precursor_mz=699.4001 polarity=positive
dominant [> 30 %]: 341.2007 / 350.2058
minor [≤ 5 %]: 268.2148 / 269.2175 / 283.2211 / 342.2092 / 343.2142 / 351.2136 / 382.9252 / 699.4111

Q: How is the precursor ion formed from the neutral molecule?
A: [2M+H]+
Q: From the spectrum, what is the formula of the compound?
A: C16H26F3N3O2
Q: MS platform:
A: Bruker timsTOF Pro 2
Q: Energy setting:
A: stepped 20/40/60 eV
Q: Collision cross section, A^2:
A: 246.6
